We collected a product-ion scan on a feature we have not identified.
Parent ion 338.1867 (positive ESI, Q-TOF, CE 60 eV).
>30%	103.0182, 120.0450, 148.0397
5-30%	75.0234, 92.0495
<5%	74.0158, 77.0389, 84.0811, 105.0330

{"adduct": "[M+H]+", "formula": "C20H23N3O2", "name": "N1-{4-[2-(pyrrolidin-1-yl)ethyl]phenyl}benzene-1,4-dicarboxamide", "smiles": "NC(=O)c1ccc(C(=O)Nc2ccc(CCN3CCCC3)cc2)cc1"}
